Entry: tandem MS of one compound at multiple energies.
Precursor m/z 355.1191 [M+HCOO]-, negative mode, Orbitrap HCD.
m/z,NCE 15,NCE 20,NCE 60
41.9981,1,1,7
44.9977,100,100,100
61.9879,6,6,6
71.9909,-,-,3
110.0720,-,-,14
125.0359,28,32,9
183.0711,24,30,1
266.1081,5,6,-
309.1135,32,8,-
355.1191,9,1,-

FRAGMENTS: 309.1135 C12H17N6O2S-, 183.0711 C7H11N4S-, 125.0359 C5H5N2O2-, 110.0720 C5H8N3-
FORMULA: C12H18N6O2S
SMILES: Cc1nsc(N2CCN(C(=O)C3(NC(N)=O)CC3)CC2)n1
